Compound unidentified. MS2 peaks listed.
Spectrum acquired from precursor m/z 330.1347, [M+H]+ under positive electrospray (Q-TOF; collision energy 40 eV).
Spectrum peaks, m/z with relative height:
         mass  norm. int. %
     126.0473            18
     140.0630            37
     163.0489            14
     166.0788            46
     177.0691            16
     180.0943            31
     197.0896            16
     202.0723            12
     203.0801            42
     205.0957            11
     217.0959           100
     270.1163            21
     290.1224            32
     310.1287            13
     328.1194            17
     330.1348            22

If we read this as [M+H]+, the neutral should be 330.1347 - 1.0073 = 329.1274 Da.
Accurate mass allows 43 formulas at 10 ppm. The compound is C14H15F4N5 (+3.2 ppm, 8 rings plus double bonds).
My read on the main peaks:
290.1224 C14H14F2N5+, loss of F2H2
217.0959 C10H12F3N2+, loss of C4H4FN3
203.0801 C9H10F3N2+, loss of C5H6FN3
166.0788 C8H9FN3+, loss of C6H7F3N2
140.0630 C6H7FN3+, loss of C8H9F3N2
These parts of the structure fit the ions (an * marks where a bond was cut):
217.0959 *CCCC(C*)c1nc(C(F)(F)F)cn1C
166.0788 *CCCN(C*)c1ncc(F)cn1
Assigned: 5-fluoro-2-{3-[1-methyl-4-(trifluoromethyl)-1H-imidazol-2-yl]piperidin-1-yl}pyrimidine / C14H15F4N5 / Cn1cc(C(F)(F)F)nc1C1CCCN(c2ncc(F)cn2)C1
